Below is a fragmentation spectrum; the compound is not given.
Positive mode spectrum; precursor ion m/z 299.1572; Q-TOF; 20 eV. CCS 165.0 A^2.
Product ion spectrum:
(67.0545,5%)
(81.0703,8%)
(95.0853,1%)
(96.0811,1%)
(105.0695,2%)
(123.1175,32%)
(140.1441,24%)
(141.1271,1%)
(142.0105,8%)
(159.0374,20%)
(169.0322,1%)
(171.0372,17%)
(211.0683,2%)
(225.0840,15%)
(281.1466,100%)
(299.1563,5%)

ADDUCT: [M+H]+
FORMULA: C15H20F2N2O2
SMILES: CC(C)CC1(CO)CCCN1C(=O)c1ncc(F)cc1F
